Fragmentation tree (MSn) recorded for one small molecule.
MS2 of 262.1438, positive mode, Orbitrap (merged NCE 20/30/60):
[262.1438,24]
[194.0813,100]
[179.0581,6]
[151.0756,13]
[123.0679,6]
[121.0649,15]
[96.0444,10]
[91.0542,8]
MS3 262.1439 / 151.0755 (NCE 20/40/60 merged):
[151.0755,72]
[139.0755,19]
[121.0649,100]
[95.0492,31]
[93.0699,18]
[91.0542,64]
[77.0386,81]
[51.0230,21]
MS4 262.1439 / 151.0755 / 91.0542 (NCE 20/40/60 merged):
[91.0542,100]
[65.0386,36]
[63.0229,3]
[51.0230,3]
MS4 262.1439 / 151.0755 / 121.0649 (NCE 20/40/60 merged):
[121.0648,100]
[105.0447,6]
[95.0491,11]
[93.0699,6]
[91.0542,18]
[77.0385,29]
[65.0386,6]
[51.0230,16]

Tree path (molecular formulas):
C15H20NO3+, minus C6H9NO gives C9H11O2+, minus C2H4O2 gives C7H7+
C15H20NO3+, minus C6H9NO gives C9H11O2+, minus CH2O gives C8H9O+
1. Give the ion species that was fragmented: [M+H]+
2. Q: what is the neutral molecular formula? C15H19NO3
3. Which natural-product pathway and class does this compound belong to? Alkaloids; Pseudoalkaloids; Isoindole alkaloids
4. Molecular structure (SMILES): COc1c(C)c(OCC=C(C)C)cc2c1CNC2=O
5. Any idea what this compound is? Zinnimidine
